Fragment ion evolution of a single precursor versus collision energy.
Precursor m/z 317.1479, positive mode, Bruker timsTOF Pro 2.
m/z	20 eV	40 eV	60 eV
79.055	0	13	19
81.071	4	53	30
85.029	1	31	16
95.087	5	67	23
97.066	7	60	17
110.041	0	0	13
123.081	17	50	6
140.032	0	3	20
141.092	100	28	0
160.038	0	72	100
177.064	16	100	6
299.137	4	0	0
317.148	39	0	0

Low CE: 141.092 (C8H13O2+) most intense. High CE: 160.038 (C7H5F3N+) most intense.
- Ion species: [M+H]+
- Annotate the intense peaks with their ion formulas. 177.064 C7H8F3N2+; 160.038 C7H5F3N+; 141.092 C8H13O2+; 97.066 C6H9O+; 95.087 C7H11+; 85.029 C4H5O2+; 81.071 C6H9+
- Which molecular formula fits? C15H19F3N2O2
- Title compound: 3-(oxan-2-yl)-N-{[6-(trifluoromethyl)pyridin-2-yl]methyl}propanamide
- In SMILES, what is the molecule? O=C(CCC1CCCCO1)NCc1cccc(C(F)(F)F)n1
